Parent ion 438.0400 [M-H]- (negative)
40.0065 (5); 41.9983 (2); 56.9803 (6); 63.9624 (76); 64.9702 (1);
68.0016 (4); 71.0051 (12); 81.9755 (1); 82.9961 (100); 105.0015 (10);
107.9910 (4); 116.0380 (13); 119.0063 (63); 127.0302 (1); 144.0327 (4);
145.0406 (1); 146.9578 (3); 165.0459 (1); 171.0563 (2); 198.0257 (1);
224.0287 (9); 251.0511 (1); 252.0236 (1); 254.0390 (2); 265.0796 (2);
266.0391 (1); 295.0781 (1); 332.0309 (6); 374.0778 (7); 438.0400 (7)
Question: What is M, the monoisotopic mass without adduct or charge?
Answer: 439.0472
Question: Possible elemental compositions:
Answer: C18H15F2N3O4S2 (+0.2 ppm), C20H14Cl2F3N3O (+1.5 ppm), C13H10FN9O6S (+3.2 ppm), C15H8F3N7O6 (-3.5 ppm); 154 CHNOPSFCl formulas within 5 ppm
Question: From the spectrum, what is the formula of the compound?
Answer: C18H15F2N3O4S2
Question: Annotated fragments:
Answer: 119.0063 C3HF2N2O-; 116.0380 C7H4N2-; 82.9961 C4H3S-; 71.0051 C2FN2-; 63.9624 O2S-
Question: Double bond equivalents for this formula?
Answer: 12
Question: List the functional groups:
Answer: amide, sulfone, benzene ring, thiophene
Question: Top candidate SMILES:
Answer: S1(=O)(=O)c2sccc2C(NC(=O)c2ccc(-c3noc(C(F)F)n3)cc2)CC1C
Question: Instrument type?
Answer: Orbitrap ID-X, MSn scans merged into one pseudo-MS2
Question: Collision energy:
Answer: NCE 20/30/40/60 merged
